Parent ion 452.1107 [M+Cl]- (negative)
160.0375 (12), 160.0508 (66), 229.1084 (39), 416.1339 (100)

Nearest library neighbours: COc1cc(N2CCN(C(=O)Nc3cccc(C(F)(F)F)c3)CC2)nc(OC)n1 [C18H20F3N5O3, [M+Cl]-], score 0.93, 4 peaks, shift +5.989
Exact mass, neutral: 417.1413
Give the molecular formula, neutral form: C20H18F3N5O2
Any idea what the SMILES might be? O=C(Nc1ccc(C(F)(F)F)cc1)N1CCN(c2ccc(-c3ccco3)nn2)CC1
Instrument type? Orbitrap ID-X
Which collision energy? stepped or merged NCE 15/20/60
